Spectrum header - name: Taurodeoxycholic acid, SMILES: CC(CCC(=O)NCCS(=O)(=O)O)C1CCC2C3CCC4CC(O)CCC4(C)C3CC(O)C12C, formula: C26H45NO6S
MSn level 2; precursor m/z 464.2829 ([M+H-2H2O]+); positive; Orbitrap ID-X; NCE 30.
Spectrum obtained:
m/z;Relative intensity;Ion
229.1954;201;C17H25+
215.1801;330;C16H23+
208.0638;289;C7H14NO4S+
161.1325;242;C12H17+
126.0218;999;C2H8NO3S+
